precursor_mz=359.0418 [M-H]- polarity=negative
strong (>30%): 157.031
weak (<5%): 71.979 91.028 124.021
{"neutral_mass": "360.0481", "formula": "C13H17ClN4O2S2", "rdbe": "7", "smiles": "CCCn1c(O)nnc1SCC(=O)N(C)Cc1ccc(Cl)s1", "instrument": "Bruker timsTOF Pro 2", "collision_energy": "60 eV", "ccs": "181.2"}
